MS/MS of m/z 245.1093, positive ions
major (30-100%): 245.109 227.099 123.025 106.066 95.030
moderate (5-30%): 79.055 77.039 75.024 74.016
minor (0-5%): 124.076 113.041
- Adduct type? [M+H]+
- Formulas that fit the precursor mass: C11H14F2N2O2 (-1.3 ppm), C6H15ClF2N6 (+2.2 ppm), C14H13FN2O (+3.4 ppm), C14H16N2S (-5.7 ppm), C17H12N2 (+8.1 ppm); 14 CHNOPSFCl formulas within 10 ppm
- Neutral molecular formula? C14H13FN2O
- Which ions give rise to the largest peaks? 227.099 C14H12FN2+; 123.025 C7H4FO+; 95.030 C6H4F+; 79.055 C6H7+
- What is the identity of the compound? 3-fluoro-N-[(3-methylpyridin-2-yl)methyl]benzamide
- Which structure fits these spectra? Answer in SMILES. c1(C(=O)NCc2ncccc2C)cccc(F)c1
- Instrument: Bruker timsTOF Pro 2
- CE: 20/40/60 eV combined
